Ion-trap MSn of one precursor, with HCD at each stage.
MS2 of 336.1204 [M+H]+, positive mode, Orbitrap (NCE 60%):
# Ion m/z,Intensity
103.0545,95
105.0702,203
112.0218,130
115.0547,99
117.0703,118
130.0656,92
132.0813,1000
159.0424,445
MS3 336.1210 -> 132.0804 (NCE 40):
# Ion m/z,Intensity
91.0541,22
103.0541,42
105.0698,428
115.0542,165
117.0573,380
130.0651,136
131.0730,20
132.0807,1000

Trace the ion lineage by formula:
C18H17F3NO2+ -(C9H7F3O2)-> C9H10N+
Q: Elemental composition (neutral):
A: C18H16F3NO2
Q: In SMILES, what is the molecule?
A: O=C(C(O)c1cccc(C(F)(F)F)c1)N1CCc2ccccc2C1
